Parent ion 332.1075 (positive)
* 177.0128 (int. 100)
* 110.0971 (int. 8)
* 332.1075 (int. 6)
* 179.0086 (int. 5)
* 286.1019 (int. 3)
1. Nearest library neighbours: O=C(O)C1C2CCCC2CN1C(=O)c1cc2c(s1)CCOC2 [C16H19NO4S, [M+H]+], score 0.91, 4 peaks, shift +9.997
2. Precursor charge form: [M+H]+
3. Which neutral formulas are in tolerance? C13H15F6NO2 (-1.4 ppm), C16H17N3O3S (+3.5 ppm), C13H21ClF3NOS (+5.4 ppm), C18H15F2NO3 (-5.4 ppm); 66 CHNOPSFCl formulas within 10 ppm
4. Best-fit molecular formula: C16H17N3O3S
5. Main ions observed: 286.1019 C15H16N3OS+; 177.0128 C8H5N2OS+; 110.0971 C7H12N+
6. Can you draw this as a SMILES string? O=C(O)C1C2CCCC2CN1C(=O)c1ccc(-c2cc[nH]n2)s1
7. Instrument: Bruker timsTOF Pro 2
8. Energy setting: 20 eV
9. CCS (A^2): 176.7
